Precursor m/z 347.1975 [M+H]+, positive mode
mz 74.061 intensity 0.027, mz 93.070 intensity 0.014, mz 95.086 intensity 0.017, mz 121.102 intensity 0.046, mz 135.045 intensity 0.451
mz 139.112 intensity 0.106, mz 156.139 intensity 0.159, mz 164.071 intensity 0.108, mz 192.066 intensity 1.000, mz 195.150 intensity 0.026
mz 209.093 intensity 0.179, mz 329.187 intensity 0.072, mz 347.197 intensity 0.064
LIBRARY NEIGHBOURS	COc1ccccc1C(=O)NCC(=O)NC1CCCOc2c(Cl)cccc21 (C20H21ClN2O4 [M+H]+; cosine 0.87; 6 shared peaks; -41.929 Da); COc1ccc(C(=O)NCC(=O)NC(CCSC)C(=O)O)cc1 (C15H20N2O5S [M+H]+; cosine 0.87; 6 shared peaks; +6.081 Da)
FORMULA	C19H26N2O4
NEUTRAL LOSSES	H2O (water) to 329.187
SMILES	C(=O)(NCC(=O)NC1CCOC2(CCCC2)C1)c1ccccc1OC
INSTRUMENT	Bruker timsTOF Pro 2
COLLISION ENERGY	20 eV
CCS	192.4
